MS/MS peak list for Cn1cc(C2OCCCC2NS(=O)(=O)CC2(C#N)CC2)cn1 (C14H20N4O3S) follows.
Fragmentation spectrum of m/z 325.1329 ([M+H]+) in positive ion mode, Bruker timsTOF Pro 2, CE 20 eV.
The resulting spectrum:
small [below 5%]	83.050 [C5H7O+] / 137.095 / 152.108 / 162.093 [C7H16NOS+] / 177.103 / 197.038 [C8H9N2O2S+]
medium [5-30%]	83.061 [C4H7N2+] / 99.068 / 149.072 [C8H9N2O+] / 161.108 / 165.103 [C9H13N2O+] / 178.111 / 181.122 / 213.070 [C9H13N2O2S+] / 225.070 [C10H13N2O2S+]
large [above 30% of base peak]	98.061 [C5H8NO+] / 179.118 / 243.081 [C10H15N2O3S+] / 325.133 [C14H21N4O3S+]
Collision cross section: 170.8
